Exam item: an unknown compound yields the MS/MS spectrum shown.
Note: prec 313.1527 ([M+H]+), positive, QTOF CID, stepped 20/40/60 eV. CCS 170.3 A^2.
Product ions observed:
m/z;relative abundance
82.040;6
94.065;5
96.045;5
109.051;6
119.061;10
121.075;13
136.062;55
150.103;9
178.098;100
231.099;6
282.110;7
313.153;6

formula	C14H16N8O
smiles	CN1C(=O)CC(Nc2nccn3cnnc23)C1c1ccnn1C
